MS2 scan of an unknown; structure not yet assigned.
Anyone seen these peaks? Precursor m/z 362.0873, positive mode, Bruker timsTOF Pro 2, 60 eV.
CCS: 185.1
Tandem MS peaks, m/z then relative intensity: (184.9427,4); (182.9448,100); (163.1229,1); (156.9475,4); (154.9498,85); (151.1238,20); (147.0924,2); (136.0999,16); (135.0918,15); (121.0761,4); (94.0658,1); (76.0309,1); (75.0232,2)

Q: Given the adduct [M+H]+, what is the neutral mass? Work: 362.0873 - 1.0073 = 361.0800 Da.
Allowing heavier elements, C17H20BrN3O fits at +2.9 ppm (RDBE 9).
The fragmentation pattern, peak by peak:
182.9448 C7H4BrO+, loss of C10H17N3
154.9498 C6H4Br+, loss of C11H17N3O
151.1238 C9H15N2+, loss of C8H6BrNO
136.0999 C8H12N2+, loss of C9H9BrNO
135.0918 C8H11N2+, loss of C9H10BrNO
121.0761 C7H9N2+, loss of C10H12BrNO
Final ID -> CC(C)c1nc2c(n1C)CCN(C(=O)c1ccc(Br)cc1)C2 | C17H20BrN3O
